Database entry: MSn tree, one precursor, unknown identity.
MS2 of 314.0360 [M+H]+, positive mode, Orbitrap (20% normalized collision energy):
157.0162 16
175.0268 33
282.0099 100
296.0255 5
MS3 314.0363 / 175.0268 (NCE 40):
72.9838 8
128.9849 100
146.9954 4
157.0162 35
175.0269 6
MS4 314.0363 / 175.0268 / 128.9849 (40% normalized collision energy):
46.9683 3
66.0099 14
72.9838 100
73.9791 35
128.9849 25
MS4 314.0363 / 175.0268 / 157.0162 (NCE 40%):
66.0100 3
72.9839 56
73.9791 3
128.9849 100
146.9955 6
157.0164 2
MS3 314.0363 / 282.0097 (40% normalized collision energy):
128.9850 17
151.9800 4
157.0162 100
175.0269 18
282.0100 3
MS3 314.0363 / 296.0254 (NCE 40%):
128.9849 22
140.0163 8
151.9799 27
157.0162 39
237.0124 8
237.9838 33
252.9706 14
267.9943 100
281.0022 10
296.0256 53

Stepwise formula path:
C12H13ClN3O3S+, minus CH4O gives C11H9ClN3O2S+
C12H13ClN3O3S+, minus H2O gives C12H11ClN3O2S+
Q: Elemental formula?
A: C12H12ClN3O3S
Q: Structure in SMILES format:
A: CCn1cc(Cl)c(C(=O)Nc2ccsc2C(=O)OC)n1
